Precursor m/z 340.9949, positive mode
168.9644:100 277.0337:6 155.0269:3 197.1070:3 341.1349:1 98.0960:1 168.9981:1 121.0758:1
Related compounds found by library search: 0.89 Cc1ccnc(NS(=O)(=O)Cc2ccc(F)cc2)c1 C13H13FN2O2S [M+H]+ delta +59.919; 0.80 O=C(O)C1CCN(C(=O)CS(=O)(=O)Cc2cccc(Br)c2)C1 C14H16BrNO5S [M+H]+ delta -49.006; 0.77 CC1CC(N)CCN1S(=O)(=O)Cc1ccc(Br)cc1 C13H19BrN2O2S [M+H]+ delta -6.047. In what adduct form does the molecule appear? [M+H]+. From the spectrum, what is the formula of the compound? C13H13BrN2O2S. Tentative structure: Cc1ccc(NS(=O)(=O)Cc2ccc(Br)cc2)nc1. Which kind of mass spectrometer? Orbitrap ID-X. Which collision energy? NCE 30%.
